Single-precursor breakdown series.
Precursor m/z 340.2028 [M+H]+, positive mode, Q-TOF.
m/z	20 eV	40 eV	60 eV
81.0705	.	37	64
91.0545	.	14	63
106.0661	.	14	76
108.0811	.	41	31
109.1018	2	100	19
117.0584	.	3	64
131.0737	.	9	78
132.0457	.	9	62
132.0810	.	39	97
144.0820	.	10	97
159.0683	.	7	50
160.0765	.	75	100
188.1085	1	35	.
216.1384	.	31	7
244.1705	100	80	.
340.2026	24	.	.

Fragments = 244.1705 C16H22NO+, 216.1384 C14H18NO+, 188.1085 C12H14NO+, 144.0820 C10H10N+, 132.0457 C8H6NO+, 117.0584 C8H7N+, 109.1018 C8H13+, 108.0811 C7H10N+
Formula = C20H25N3O2
Smiles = C(c1cccc(NC(=O)C2(CC(C)C)CCC2)c1)n1cccnc1=O
